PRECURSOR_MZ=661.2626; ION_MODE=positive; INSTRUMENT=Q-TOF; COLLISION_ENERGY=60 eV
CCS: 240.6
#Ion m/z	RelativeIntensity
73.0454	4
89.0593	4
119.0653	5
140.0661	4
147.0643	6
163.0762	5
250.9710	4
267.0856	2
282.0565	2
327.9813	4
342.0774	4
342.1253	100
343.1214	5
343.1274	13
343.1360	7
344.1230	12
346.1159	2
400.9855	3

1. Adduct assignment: [2M+Na]+
2. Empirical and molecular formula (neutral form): C16H21N3O2S
3. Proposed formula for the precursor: C32H42N6NaO4S2+
4. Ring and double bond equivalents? 8
5. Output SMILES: CC(=O)N1CSCC1C(=O)N1CCN(C)c2ccccc2C1
